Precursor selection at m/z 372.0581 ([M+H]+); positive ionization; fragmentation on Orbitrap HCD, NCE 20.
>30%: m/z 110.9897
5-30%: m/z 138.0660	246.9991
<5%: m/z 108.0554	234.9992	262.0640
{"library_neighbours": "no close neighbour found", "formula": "C16H13N5O2S2", "fragments": "246.9991 C11H7N2OS2+, 234.9992 C10H7N2OS2+, 138.0660 C6H8N3O+", "name": "1-METHYL-N-({5-[3-(THIOPHEN-2-YL)-1,2,4-OXADIAZOL-5-YL]THIOPHEN-2-YL}METHYL)-1H-PYRAZOLE-5-CARBOXAMIDE", "smiles": "n1(C)nccc1C(=O)NCc1ccc(-c2nc(-c3cccs3)no2)s1"}
